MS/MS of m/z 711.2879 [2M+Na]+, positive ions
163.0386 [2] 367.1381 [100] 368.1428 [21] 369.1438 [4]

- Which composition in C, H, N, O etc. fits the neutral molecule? C17H20N4O4
- Annotated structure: COC1CN(C(=O)c2ccc3c(c2)OCCO3)CC1c1cn(C)nn1
- Which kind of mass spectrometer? Bruker timsTOF Pro 2
- Which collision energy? 60 eV
- Collision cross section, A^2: 266.8
